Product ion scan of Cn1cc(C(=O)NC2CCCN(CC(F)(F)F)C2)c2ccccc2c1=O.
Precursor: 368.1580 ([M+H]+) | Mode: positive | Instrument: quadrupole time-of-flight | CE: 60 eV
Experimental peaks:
s (>30%): 186.055; 89.039; 158.060; 131.049. m (5-30%): 143.037; 103.054; 117.034; 130.065. w (<5%): 128.049; 115.042; 145.029; 129.034.
